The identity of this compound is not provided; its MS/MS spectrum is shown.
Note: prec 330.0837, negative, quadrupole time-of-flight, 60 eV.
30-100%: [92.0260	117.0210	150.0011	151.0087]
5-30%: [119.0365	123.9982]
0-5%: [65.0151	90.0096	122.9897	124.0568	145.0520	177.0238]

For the [M-H]- case the neutral comes to 330.0837 + 1.0073 = 331.0910 Da.
Elemental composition C15H14FN5OS (+2.0 ppm, RDBE 11), picked from 63 formulas within 10 ppm.
Peak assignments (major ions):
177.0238 C7H5N4S-, loss of C8H8FNO
151.0087 C5H3N4S-, loss of C10H10FNO
124.0568 C7H7FN-, loss of C8H6N4OS
119.0365 C5H3N4-, loss of C10H10FNOS
117.0210 C5HN4-, loss of C10H12FNOS
The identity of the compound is Cc1ccc(F)cc1NC(=O)C(C)Sc1ncnc2[nH]cnc12, formula C15H14FN5OS.
